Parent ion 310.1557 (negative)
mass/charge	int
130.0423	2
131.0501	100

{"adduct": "[M-H]-", "neutral_mass": "311.1634", "formula": "C18H21N3O2", "fragments": "131.0501 C9H7O-", "groups": "amide; benzene ring; furan; pyrazole", "smiles": "c1ccc2c(C(=O)NC(c3cnn(C)c3)C(C)C)coc2c1C", "name": "7-methyl-N-[2-methyl-1-(1-methyl-1H-pyrazol-4-yl)propyl]-1-benzofuran-3-carboxamide", "instrument": "Bruker timsTOF Pro 2", "collision_energy": "40 eV", "ccs": "182.0"}
